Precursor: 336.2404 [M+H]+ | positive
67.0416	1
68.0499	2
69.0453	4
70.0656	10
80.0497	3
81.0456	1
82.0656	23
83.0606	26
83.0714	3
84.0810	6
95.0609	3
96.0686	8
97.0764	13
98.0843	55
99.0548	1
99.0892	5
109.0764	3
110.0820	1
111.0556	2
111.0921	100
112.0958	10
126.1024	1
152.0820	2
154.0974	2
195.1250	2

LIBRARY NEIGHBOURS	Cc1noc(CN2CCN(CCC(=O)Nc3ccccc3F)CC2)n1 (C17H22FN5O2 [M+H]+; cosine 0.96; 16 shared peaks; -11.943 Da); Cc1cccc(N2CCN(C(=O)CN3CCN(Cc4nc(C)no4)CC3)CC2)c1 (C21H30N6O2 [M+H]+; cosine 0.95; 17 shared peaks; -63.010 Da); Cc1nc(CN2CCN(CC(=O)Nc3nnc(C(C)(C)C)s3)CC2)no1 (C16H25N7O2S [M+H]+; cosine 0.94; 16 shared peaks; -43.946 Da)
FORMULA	C17H29N5O2
FRAGMENTS	111.0921 C6H11N2+; 98.0843 C5H10N2+; 97.0764 C5H9N2+; 96.0686 C5H8N2+; 84.0810 C5H10N+; 83.0606 C4H7N2+; 82.0656 C5H8N+; 70.0656 C4H8N+
SMILES	Cc1noc(CN2CCN(CCC(=O)NC3CCCCC3)CC2)n1
INSTRUMENT	Bruker timsTOF Pro 2
COLLISION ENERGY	60 eV
CCS	192.8
